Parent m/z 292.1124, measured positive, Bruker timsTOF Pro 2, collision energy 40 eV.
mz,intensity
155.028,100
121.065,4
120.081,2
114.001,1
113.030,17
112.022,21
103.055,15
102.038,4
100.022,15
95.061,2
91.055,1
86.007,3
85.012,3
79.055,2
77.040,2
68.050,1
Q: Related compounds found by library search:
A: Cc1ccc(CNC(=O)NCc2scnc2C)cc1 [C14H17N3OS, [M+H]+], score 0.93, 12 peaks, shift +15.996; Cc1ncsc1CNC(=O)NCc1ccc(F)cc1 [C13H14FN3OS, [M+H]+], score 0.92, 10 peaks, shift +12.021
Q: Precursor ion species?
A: [M+H]+
Q: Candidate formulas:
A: C10H20ClF2NO4 (+0.8 ppm), C9H20F2NO5P (+1.4 ppm), C12H11F2N7 (+2.5 ppm), C14H17N3O2S (+3.4 ppm), C16H18ClNO2 (+8.6 ppm); 36 CHNOPSFCl formulas within 10 ppm
Q: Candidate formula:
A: C14H17N3O2S
Q: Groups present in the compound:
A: alcohol; urea; benzene ring; thiazole
Q: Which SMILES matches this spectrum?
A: C(=O)(NCc1scnc1C)NC(CO)c1ccccc1
